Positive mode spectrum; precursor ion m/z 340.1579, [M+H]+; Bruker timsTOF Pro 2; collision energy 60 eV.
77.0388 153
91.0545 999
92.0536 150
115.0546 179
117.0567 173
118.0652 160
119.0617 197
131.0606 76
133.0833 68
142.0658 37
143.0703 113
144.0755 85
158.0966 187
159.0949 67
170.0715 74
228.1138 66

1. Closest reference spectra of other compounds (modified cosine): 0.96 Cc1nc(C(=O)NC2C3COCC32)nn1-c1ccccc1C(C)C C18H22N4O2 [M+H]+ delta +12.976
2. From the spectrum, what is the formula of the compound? C18H18FN5O
3. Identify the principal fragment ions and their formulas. 228.1138 C13H14N3O+, 170.0715 C10H8N3+, 91.0545 C7H7+, 77.0388 C6H5+
4. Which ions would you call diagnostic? 91.0545 = benzyl/tropylium, 77.0388 = phenyl
5. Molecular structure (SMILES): c1cc(NC(=O)c2nc(C)n(-c3ccccc3C(C)C)n2)cnc1F
